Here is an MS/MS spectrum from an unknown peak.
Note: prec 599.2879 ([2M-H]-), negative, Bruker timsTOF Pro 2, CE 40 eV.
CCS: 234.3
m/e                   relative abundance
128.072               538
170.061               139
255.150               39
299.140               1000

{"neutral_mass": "300.1474", "fragments": "299.140 C17H19N2O3-, 255.150 C16H19N2O-, 170.061 C11H8NO-, 128.072 C6H10NO2-", "formula": "C17H20N2O3", "rdbe": "9", "groups": "carboxylic acid; amide; benzene ring; indole; piperidine", "smiles": "Cc1cccc2c(CC(=O)N3CCCC(C(=O)O)C3)c[nH]c12"}
